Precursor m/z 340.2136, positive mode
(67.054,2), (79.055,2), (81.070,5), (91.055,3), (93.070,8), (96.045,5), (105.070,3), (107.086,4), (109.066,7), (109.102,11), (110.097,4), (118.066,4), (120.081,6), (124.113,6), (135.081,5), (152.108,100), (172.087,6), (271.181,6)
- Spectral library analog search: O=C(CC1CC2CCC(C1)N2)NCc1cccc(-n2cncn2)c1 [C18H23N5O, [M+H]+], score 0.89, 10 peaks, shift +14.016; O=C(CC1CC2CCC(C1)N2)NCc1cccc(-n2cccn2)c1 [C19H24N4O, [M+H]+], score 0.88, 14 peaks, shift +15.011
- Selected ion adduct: [M+H]+
- So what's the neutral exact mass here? 339.2059
- Formula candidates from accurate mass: C19H25N5O (+1.2 ppm), C13H27F2N5O3 (-5.5 ppm), C13H30ClN5O3 (+7.7 ppm), C12H30N5O4P (+8.2 ppm); 23 CHNOPSFCl formulas within 10 ppm
- What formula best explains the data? C19H25N5O
- Which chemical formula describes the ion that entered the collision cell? C19H26N5O+
- Give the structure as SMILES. O=C(CC1CC2CCC(C1)N2)NCc1ccc(Cn2cncn2)cc1
- Which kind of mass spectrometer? Bruker timsTOF Pro 2
- Which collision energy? 40 eV
- Collision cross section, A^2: 173.3
